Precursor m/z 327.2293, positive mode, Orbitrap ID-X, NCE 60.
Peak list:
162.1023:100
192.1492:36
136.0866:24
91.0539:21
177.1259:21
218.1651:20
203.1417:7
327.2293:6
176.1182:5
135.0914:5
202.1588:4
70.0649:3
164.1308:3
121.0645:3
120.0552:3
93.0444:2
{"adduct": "[M+H]+", "formula": "C18H26N6", "smiles": "Cc1nc(N2CCN(c3ncncc3C)CC2)cc(C(C)(C)C)n1"}
